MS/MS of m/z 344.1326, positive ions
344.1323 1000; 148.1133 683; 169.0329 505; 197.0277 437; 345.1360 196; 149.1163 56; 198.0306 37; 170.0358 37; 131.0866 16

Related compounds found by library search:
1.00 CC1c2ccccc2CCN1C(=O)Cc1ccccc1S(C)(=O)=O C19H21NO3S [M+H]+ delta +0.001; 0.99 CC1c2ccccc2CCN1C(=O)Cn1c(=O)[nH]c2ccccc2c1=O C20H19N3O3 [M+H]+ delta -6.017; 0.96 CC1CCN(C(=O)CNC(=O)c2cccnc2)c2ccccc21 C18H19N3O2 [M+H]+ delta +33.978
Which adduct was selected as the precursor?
[M+H]+
Formula:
C19H21NO3S
Which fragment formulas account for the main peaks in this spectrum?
197.0277 C9H9O3S+; 169.0329 C8H9O2S+; 148.1133 C10H14N+
Deduced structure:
CC1Cc2ccccc2CN1C(=O)Cc1ccccc1S(C)(=O)=O
Instrument:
Bruker timsTOF Pro 2
Collision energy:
20 eV
CCS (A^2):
178.2
